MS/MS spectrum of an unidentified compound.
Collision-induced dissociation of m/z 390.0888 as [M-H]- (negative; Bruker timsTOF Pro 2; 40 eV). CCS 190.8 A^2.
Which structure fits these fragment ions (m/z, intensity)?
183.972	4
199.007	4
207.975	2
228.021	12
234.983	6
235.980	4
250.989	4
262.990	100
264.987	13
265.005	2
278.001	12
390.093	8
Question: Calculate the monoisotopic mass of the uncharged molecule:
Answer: 391.0967
Question: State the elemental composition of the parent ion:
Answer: C18H18Cl2N5O-
Question: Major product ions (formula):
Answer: 278.001 C11H6Cl2N5-; 262.990 C11H5Cl2N4-
Question: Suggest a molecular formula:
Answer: C18H19Cl2N5O
Question: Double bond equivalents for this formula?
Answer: 11
Question: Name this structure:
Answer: 3-(3,5-dichlorophenyl)-N-[(2-methyloxan-4-yl)methyl]-[1,2,4]triazolo[4,3-b]pyridazin-6-amine
Question: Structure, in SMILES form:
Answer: CC1CC(CNc2ccc3nnc(-c4cc(Cl)cc(Cl)c4)n3n2)CCO1
